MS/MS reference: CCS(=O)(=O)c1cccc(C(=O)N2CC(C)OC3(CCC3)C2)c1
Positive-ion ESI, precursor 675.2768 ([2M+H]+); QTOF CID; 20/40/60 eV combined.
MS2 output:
**LARGE (above 30% of base peak)** 338.1420
**MEDIUM (5-30%)** 124.1127, 197.0272
**SMALL (below 5%)** 254.0844, 255.0687, 320.1318
Ion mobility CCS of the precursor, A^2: 248.5
